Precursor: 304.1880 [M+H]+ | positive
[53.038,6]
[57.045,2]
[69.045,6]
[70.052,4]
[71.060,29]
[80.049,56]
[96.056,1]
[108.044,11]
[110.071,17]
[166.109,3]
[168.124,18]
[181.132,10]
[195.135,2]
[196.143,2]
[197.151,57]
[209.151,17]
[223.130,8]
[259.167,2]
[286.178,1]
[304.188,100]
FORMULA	C14H21N7O
FRAGMENTS	209.151 C9H17N6+, 197.151 C8H17N6+, 168.124 C7H14N5+, 108.044 C6H6NO+, 80.049 C5H6N+
GROUPS	amide
SMILES	CN(C)c1nc(CNC(=O)Cn2cccc2)nc(N(C)C)n1
INSTRUMENT	Orbitrap ID-X, MSn scans merged into one pseudo-MS2
COLLISION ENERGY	NCE 20/40/45/60 merged
